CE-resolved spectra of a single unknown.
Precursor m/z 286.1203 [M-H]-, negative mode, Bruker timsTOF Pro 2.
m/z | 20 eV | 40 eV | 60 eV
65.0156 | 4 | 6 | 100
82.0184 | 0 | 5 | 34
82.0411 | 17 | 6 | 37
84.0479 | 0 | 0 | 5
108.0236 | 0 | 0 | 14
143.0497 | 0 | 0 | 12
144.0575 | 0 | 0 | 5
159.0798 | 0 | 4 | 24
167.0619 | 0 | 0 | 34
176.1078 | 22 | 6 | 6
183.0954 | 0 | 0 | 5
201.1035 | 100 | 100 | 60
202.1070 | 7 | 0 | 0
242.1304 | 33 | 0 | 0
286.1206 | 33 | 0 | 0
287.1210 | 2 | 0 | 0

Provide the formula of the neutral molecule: C15H17N3O3
Proposed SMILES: CC(CC(=O)Nc1cc(C(=O)O)n[nH]1)c1ccccc1C
